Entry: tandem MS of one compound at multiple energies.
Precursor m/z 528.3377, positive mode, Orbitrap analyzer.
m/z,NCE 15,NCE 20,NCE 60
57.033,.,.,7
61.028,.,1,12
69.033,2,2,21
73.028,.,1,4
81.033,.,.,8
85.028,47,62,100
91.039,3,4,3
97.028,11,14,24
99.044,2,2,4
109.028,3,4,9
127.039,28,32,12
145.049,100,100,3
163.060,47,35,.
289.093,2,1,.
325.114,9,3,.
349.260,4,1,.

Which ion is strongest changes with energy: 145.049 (C6H9O4+) at the low end, 85.028 (C4H5O2+) at the high end.
Adduct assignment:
[M+NH4]+
Deduce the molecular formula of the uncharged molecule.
C24H46O11
Class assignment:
Fatty acyl glycosides
Give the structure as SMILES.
CCCCCCCCCCCCOC1OC(CO)C(OC2OC(CO)C(O)C(O)C2O)C(O)C1O
